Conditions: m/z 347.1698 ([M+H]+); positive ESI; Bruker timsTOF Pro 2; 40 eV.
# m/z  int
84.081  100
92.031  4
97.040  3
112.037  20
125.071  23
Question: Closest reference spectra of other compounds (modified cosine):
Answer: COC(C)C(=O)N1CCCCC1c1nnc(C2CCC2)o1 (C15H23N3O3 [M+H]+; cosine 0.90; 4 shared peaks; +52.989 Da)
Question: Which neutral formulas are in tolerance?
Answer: C10H27N4O7P (+2.3 ppm), C15H21F3N4O2 (+2.5 ppm), C17H22N4O4 (-4.6 ppm), C17H28ClFN2S (-5.9 ppm); 57 CHNOPSFCl formulas within 10 ppm
Question: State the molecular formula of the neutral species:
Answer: C15H21F3N4O2
Question: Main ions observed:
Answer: 125.071 C6H9N2O+, 112.037 C3H5F3N+, 97.040 C4H5N2O+, 92.031 C3H4F2N+, 84.081 C5H10N+
Question: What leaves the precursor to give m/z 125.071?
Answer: C9H13F3N2O
Question: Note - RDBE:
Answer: 6
Question: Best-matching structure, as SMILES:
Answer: O=C(CNCC(F)(F)F)N1CCCCC1c1nnc(C2CCC2)o1
Question: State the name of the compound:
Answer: 1-[2-(5-cyclobutyl-1,3,4-oxadiazol-2-yl)piperidin-1-yl]-2-[(2,2,2-trifluoroethyl)amino]ethan-1-one
